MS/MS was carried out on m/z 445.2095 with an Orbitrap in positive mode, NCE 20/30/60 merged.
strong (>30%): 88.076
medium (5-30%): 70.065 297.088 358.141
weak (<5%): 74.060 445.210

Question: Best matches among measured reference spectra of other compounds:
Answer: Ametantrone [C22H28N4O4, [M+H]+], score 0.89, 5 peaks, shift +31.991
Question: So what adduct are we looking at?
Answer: [M+H]+
Question: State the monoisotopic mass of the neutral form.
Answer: 444.2009
Question: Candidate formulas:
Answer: C15H28N10O4S (+1.5 ppm), C22H28N4O6 (+3.0 ppm), C18H34ClFN2O7 (-3.7 ppm); 83 CHNOPSFCl formulas within 5 ppm
Question: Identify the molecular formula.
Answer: C22H28N4O6
Question: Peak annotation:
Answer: 358.141 C18H20N3O5+, 88.076 C4H10NO+, 70.065 C4H8N+
Question: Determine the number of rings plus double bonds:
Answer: 11
Question: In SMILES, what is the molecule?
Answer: O=C1c2c(O)ccc(O)c2C(=O)c2c(NCCNCCO)ccc(NCCNCCO)c21
Question: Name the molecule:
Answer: mitoxantrone
